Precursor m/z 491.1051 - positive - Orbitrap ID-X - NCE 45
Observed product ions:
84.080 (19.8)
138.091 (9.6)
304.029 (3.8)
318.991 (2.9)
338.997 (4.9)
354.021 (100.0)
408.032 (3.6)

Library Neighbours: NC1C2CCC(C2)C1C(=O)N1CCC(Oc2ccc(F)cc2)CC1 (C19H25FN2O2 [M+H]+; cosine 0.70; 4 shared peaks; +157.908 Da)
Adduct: [M+H]+
Formula: C23H21Cl2FN4O3
Class: Organoheterocyclic compounds > Diazanaphthalenes > Benzodiazines
Name: Poziotinib
Smiles: C=CC(=O)N1CCC(Oc2cc3c(Nc4ccc(Cl)c(Cl)c4F)ncnc3cc2OC)CC1
